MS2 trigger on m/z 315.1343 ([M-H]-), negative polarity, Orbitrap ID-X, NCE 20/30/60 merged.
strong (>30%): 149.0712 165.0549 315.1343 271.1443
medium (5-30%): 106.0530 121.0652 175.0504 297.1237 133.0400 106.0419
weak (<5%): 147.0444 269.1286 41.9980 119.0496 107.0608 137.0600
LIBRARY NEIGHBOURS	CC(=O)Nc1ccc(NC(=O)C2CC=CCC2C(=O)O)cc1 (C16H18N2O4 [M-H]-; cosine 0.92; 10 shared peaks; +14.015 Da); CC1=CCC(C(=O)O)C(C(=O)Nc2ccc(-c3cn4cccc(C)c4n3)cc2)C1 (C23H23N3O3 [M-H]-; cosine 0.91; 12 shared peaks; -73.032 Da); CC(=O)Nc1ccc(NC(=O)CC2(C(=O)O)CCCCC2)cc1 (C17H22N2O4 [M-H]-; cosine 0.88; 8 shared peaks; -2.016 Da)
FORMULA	C17H20N2O4
SMILES	C1C=C(C)CC(C(=O)Nc2ccc(NC(C)=O)cc2)C1C(=O)O
NAME	6-[(4-acetamidophenyl)carbamoyl]-4-methylcyclohex-3-ene-1-carboxylic acid
